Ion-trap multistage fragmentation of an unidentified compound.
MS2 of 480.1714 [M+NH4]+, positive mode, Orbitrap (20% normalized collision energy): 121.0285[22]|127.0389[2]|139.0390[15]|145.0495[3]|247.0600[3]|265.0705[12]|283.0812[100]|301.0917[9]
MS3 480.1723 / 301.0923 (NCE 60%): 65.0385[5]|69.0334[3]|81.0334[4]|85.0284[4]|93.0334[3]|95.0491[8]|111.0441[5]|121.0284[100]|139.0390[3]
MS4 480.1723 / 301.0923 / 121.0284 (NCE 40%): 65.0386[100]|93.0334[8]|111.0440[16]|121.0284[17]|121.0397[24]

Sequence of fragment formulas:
C19H30NO13+, minus C6H13NO5 gives C13H17O8+, minus C6H12O6 gives C7H5O2+
FORMULA	C19H26O13
CLASS	Organic oxygen compounds > Organooxygen compounds > Carbohydrates and carbohydrate conjugates
SMILES	O=C(OCC1OC(OC2(CO)OC(CO)C(O)C2O)C(O)C(O)C1O)c1ccc(O)cc1
MAIN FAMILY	Bignoniaceae
